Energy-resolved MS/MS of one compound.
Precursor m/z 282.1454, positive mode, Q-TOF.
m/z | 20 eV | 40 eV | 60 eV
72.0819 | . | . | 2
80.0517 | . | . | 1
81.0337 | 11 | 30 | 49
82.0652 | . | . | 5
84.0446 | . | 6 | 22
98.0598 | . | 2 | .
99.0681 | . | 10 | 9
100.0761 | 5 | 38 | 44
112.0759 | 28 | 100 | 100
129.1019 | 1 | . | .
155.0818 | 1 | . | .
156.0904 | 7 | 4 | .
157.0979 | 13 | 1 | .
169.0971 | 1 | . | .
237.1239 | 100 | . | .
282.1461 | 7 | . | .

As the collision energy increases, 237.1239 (C12H17N2O3+) gives way to 112.0759 (C6H10NO+) as the dominant ion.
{"adduct": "[M+H]+", "fragments": "237.1239 C12H17N2O3+, 157.0979 C7H13N2O2+, 112.0759 C6H10NO+, 100.0761 C5H10NO+, 99.0681 C5H9NO+, 84.0446 C4H6NO+, 81.0337 C5H5O+", "formula": "C13H19N3O4", "smiles": "CC1OCCN(CC(=O)NCc2ccco2)C1C(N)=O"}
